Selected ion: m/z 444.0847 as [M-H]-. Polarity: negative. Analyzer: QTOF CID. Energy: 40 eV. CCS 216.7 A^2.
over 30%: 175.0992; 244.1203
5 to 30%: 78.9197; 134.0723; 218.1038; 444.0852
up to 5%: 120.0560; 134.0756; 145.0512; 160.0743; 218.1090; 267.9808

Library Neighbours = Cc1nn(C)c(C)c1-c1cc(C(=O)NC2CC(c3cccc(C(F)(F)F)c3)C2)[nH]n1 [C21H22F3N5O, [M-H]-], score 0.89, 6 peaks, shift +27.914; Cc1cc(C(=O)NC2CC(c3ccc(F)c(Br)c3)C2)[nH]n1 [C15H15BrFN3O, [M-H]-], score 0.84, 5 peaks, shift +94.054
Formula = C20H21BrFN5O
Fragments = 244.1203 C12H14N5O-, 218.1038 C10H12N5O-, 175.0992 C9H11N4-, 134.0723 C7H8N3-, 78.9197 Br-
Smiles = Fc1ccc(C2CC(NC(=O)c3cc(-c4c(C)nn(C)c4C)n[nH]3)C2)cc1Br
